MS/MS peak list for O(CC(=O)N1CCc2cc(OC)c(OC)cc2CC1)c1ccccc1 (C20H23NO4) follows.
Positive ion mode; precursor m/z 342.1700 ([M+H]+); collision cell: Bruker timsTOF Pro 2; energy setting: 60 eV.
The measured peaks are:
77.039 / 1.00 (C6H5+), 91.054 / 0.52 (C7H7+), 107.049 / 0.40 (C7H7O+), 115.054 / 0.39 (C9H7+), 117.070 / 0.40 (C9H9+), 119.086 / 0.24 (C9H11+), 121.065 / 0.24 (C8H9O+), 131.049 / 0.41 (C9H7O+), 132.056 / 0.31 (C9H8O+), 133.064 / 0.24 (C9H9O+), 144.057 / 0.26 (C10H8O+), 145.064 / 0.37 (C10H9O+), 146.073 / 0.81 (C10H10O+), 147.079 / 0.54 (C10H11O+), 148.079 / 0.32, 192.102 / 0.85 (C11H14NO2+)
Collision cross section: 176.7
